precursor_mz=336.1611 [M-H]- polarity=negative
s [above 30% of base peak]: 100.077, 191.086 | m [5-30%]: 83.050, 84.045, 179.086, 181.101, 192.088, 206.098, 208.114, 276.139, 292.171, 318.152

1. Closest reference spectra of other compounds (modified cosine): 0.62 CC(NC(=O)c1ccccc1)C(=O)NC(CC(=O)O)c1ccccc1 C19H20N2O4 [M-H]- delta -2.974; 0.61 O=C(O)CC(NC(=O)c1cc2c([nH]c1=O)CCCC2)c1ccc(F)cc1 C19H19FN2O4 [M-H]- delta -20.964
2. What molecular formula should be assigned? C21H23NO3
3. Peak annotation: 292.171 C20H22NO-; 276.139 C19H18NO-; 208.114 C15H14N-; 206.098 C15H12N-; 191.086 C15H11-; 179.086 C14H11-; 100.077 C5H10NO-; 83.050 C5H7O-
4. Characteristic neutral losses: CO2 (carbon dioxide) to 292.171; C2H4O2 (acetic acid) to 276.139
5. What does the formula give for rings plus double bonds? 11
6. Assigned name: 3-methyl-5-oxo-5-(4-phenyl-1,2,3,4-tetrahydroisoquinolin-2-yl)pentanoic acid
7. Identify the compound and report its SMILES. CC(CC(=O)O)CC(=O)N1Cc2ccccc2C(c2ccccc2)C1
8. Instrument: Bruker timsTOF Pro 2
9. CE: 40 eV
10. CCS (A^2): 185.6
